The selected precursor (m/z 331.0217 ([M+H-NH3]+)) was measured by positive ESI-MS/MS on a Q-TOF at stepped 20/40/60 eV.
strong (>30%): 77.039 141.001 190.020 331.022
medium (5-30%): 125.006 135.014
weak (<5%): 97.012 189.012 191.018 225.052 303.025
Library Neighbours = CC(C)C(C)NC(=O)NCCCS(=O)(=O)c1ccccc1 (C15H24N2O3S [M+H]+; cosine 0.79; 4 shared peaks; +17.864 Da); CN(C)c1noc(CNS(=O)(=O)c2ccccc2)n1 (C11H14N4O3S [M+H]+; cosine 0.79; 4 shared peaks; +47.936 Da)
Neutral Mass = 347.0398
Candidate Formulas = C13H18NO4PS2 (-1.5 ppm), C15H13N3O3S2 (+3.3 ppm), C9H15ClF5NO3S (+8.2 ppm); 111 CHNOPSFCl formulas within 10 ppm
Formula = C15H13N3O3S2
Smiles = NC(=O)CN(c1nc2ccccc2s1)S(=O)(=O)c1ccccc1
Name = 2-[N-(1,3-benzothiazol-2-yl)benzenesulfonamido]acetamide
